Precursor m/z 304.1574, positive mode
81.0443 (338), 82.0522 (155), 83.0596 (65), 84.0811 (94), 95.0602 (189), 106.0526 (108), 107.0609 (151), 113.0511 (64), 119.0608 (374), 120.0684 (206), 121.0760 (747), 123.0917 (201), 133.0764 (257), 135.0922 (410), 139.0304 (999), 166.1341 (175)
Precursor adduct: [M+H]+
Calculate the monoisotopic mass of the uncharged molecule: 303.1495
Molecular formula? C15H18FN5O
Note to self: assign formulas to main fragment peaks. 139.0304 C6H4FN2O+; 135.0922 C8H11N2+; 133.0764 C8H9N2+; 123.0917 C7H11N2+; 121.0760 C7H9N2+; 119.0608 C7H7N2+; 95.0602 C5H7N2+; 81.0443 C4H5N2+
double_bond_equivalents: 9
What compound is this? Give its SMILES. n1ccc(NC(=O)N(C)CC2CCc3nccn3C2)c(F)c1
MS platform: Bruker timsTOF Pro 2
CE: 60 eV
Collision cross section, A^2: 172.6
